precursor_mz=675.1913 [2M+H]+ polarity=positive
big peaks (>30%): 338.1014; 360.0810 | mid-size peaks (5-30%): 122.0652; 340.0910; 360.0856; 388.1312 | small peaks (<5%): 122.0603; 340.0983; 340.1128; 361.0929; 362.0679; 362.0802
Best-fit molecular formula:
C15H19N3O2S2
What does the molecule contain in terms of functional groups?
urea; benzene ring; thiazole
Connectivity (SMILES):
Cc1nc(NC(=O)NC(C)CS(C)=O)sc1-c1ccccc1
What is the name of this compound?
3-(1-methanesulfinylpropan-2-yl)-1-(4-methyl-5-phenyl-1,3-thiazol-2-yl)urea
MS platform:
Bruker timsTOF Pro 2
CE:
20 eV
CCS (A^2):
269.4
